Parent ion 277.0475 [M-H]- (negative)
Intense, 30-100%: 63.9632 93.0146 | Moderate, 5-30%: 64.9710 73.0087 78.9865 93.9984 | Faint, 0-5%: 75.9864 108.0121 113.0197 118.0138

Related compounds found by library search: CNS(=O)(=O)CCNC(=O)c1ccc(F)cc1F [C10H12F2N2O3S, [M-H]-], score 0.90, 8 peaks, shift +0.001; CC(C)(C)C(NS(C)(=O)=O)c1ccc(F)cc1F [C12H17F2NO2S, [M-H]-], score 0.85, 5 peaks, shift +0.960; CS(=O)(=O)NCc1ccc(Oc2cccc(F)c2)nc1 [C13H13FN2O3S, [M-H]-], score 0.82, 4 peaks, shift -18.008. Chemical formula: C10H12F2N2O3S. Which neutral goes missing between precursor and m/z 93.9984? C9H7F2NO. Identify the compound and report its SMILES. Fc1ccc(F)c(C(=O)NCCS(=O)(=O)NC)c1. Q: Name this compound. 2,5-difluoro-N-[2-(methylsulfamoyl)ethyl]benzamide. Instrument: Bruker timsTOF Pro 2. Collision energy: 60 eV. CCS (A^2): 155.2.
